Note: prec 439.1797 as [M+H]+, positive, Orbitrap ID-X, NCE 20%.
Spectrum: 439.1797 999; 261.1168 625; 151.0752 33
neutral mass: 438.1726
precursor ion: C23H27N4O3S+
formula: C23H26N4O3S
rdbe: 13
groups: amide; methoxy; benzene ring; pyridine; piperazine; thiazole
name: 2-(3,4-DIMETHOXYPHENYL)-1-{4-[5-(4-METHYL-1,3-THIAZOL-2-YL)PYRIDIN-2-YL]PIPERAZIN-1-YL}ETHAN-1-ONE
smiles: COc1ccc(CC(=O)N2CCN(c3ccc(-c4nc(C)cs4)cn3)CC2)cc1OC
